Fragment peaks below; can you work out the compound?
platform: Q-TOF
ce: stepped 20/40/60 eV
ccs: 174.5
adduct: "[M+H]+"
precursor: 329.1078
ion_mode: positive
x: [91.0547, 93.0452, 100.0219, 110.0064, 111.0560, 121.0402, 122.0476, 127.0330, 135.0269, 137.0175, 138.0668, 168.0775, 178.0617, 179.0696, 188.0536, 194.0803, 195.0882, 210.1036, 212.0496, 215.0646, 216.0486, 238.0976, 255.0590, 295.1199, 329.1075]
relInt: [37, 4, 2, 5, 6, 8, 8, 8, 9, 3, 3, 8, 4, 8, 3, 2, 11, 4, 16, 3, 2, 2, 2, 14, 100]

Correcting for [M+H]+, the parent compound comes out at 329.1078 - 1.0073 = 328.1005 Da.
How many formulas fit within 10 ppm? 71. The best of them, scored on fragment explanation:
C13H17FN4O3S 0.0 ppm, 87%
C9H16N10S2 +1.3 ppm, 67%
C8H18ClFN8OS +2.6 ppm, 84%
C16H16N4O2S +3.4 ppm, 100%
The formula C16H16N4O2S best accounts for the observed fragments, at +3.4 ppm and RDBE 11.
Product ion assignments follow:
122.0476 C6H6N2O+, loss of C10H11N2OS
121.0402 C6H5N2O+, loss of C10H12N2OS
111.0560 C5H7N2O+, loss of C11H10N2OS
93.0452 C5H5N2+, loss of C11H12N2O2S
91.0547 C7H7+, loss of C9H10N4O2S; benzyl/tropylium
The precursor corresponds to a C16H16N4O2S species with structure c1(N)c(-c2csc(Cc3ccccc3)n2)c(=O)n(C)c(=O)n1C.
